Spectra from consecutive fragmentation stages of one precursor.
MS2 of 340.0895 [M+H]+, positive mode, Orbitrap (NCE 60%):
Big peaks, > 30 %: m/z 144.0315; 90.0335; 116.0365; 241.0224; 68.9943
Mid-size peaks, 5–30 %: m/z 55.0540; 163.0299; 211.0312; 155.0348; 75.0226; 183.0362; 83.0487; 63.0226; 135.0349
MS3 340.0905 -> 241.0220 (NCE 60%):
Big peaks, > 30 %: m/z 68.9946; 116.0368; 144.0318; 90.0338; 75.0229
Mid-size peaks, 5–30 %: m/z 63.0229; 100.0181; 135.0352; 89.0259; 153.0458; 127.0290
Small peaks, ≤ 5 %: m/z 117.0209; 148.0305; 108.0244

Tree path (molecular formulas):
C15H13F3N3O3+ -(C5H9NO)-> C10H4F3N2O2+
Q: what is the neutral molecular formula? C15H12F3N3O3
Which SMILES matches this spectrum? O=C(c1cccc(-c2noc(C(F)(F)F)n2)c1)N1C2COCC1C2
